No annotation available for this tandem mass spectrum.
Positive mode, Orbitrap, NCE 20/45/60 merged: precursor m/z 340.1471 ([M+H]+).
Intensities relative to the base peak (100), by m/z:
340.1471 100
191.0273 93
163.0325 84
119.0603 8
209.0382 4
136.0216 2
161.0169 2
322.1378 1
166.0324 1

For [M+H]+ the neutral molecule weighs 340.1471 - 1.0073 = 339.1398.
Of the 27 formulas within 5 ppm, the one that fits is C19H21N3OS (-2.1 ppm, RDBE 11).
Going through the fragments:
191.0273 C9H7N2OS+, loss of C10H15N
163.0325 C8H7N2S+, loss of C11H15NO
Cleavage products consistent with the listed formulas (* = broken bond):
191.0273 *C(=O)c1sc2nc(C)ccc2c1N
163.0325 *c1sc2nc(C)ccc2c1N
Verdict: Cc1ccc2c(N)c(C(=O)Nc3ccc(C(C)(C)C)cc3)sc2n1 (formula C19H21N3OS).
